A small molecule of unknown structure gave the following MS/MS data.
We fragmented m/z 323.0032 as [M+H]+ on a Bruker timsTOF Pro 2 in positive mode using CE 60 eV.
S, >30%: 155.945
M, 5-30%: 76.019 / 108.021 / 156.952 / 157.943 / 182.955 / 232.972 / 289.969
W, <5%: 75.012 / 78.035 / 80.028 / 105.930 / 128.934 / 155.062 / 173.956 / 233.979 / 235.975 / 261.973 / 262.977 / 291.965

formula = C13H11BrN2O3
rdbe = 9
name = 5-bromo-N-(2-hydroxy-3-methoxyphenyl)pyridine-2-carboxamide
smiles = COc1cccc(NC(=O)c2ccc(Br)cn2)c1O
